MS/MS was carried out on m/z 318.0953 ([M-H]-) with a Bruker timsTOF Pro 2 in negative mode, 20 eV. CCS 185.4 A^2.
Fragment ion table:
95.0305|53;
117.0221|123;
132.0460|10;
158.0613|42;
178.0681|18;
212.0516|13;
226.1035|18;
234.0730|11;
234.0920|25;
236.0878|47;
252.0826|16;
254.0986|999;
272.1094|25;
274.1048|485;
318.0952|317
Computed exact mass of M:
319.1020
Which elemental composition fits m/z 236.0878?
C16H11FN-
Characteristic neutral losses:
CO2 (carbon dioxide) to 274.1048
Elemental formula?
C17H15F2NO3
Count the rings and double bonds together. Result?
10
Contained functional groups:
carboxylic acid; amide; benzene ring; aryl fluoride
Give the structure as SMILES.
O=C(O)c1ccc(C(=O)NCCCc2cccc(F)c2)c(F)c1
Name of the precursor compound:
3-fluoro-4-{[3-(3-fluorophenyl)propyl]carbamoyl}benzoic acid
